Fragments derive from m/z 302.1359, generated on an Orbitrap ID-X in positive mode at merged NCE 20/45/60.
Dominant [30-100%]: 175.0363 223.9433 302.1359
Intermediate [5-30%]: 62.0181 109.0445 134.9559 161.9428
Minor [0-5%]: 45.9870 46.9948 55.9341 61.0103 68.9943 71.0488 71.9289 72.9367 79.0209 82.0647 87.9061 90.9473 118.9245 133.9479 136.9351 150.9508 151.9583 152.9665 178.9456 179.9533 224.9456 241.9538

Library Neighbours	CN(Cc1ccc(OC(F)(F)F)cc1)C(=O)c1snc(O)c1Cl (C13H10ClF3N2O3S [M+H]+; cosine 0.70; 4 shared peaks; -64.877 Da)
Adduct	[M+H]+
Neutral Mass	301.1290
Candidate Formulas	C15H18F3NO2 (-1.1 ppm), C11H24ClNO6 (-2.0 ppm), C12H25ClFNO2S (+2.5 ppm), C8H15F4N7O (+4.0 ppm); 19 CHNOPSFCl formulas within 5 ppm
Formula	C15H18F3NO2
Fragments	175.0363 C8H6F3O+
Groups	alcohol, tertiary amine, benzene ring, piperidine, pyrrolidine, trifluoromethyl
Smiles	c1(CN2C3CCC2CC(O)C3)ccc(OC(F)(F)F)cc1
